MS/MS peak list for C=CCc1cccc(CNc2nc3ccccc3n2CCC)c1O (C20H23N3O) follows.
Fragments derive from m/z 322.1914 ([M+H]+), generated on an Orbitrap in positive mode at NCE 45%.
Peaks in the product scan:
119.0490; 4 C8H7O+ / 134.0712; 7 C7H8N3+ / 147.0805; 26 C10H11O+ / 176.1184; 100 C10H14N3+
